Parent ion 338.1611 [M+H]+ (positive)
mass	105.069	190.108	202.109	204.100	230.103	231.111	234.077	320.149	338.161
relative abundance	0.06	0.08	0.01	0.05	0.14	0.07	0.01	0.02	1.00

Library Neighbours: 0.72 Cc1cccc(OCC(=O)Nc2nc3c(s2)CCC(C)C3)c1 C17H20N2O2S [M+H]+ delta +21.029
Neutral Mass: 337.1539
Candidate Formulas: C18H19N5O2 (-0.2 ppm), C12H25Cl2N7 (-3.0 ppm), C15H20FN5O3 (-3.5 ppm), C15H25F2NO3S (+4.5 ppm); 18 CHNOPSFCl formulas within 5 ppm
Formula: C18H19N5O2
Fragments: 230.103 C11H12N5O+, 190.108 C9H12N5+, 105.069 C8H9+
Smiles: Cc1cc(C)n(-c2cc(NC(=O)COc3ccccc3C)ncn2)n1
Instrument: Orbitrap ID-X
Collision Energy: 20% (normalized)
